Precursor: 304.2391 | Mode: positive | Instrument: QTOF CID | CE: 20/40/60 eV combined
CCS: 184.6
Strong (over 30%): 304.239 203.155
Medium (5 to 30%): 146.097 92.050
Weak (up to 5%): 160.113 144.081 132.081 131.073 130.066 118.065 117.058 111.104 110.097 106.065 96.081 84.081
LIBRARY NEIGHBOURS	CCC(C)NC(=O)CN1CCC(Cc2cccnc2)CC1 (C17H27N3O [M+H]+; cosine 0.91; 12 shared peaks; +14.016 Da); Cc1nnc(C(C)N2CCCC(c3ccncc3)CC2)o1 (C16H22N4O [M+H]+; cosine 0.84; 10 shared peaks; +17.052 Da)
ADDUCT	[M+H]+
NEUTRAL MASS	303.2311
CANDIDATE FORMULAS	C15H30FN3O2 (-1.3 ppm), C18H29N3O (+2.5 ppm), C11H26FN9 (+7.6 ppm), C15H33N3OS (-8.6 ppm); 6 CHNOPSFCl formulas within 10 ppm
FORMULA	C18H29N3O
RDBE	6
NAME	N-(2-methylpropyl)-2-{4-[(pyridin-3-yl)methyl]piperidin-1-yl}propanamide
SMILES	CC(C)CNC(=O)C(C)N1CCC(Cc2cccnc2)CC1
